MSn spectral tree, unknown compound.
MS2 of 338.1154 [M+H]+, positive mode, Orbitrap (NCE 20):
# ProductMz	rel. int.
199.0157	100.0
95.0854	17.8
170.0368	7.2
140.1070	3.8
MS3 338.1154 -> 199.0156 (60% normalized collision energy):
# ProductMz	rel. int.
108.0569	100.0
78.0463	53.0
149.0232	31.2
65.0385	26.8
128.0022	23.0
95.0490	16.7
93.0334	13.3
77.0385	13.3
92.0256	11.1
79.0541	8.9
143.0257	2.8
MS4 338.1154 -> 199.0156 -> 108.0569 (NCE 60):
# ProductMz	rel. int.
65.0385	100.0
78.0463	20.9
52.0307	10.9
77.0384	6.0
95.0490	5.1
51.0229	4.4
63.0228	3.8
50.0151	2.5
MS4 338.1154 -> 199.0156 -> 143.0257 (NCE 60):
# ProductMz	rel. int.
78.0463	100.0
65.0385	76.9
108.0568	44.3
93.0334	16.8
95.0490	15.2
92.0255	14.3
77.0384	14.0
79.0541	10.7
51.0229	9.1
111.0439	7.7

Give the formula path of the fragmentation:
C17H21ClNO4+ -(C8H13NO)-> C9H8ClO3+ -(C2ClO2)-> C7H8O+
C17H21ClNO4+ -(C8H13NO)-> C9H8ClO3+ -(C2O2)-> C7H8ClO+
Composition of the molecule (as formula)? C17H20ClNO4
SMILES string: COc1ccc(C(NC(=O)CC2=CCCCC2)C(=O)O)cc1Cl
